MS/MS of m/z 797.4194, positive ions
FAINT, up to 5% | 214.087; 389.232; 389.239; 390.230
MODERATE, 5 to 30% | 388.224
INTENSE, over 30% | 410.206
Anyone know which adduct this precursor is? [2M+Na]+
State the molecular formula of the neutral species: C21H29N3O4
State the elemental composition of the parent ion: C42H58N6NaO8+
Write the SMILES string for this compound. COc1cc2c(cc1OC)CN(CC(=O)N1CC(NC(=O)C3CCC3)C1)CC2
Putative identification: N-{1-[2-(6,7-dimethoxy-1,2,3,4-tetrahydroisoquinolin-2-yl)acetyl]azetidin-3-yl}cyclobutanecarboxamide
Instrument: Bruker timsTOF Pro 2
Collision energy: 20/40/60 eV combined
CCS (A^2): 272.9
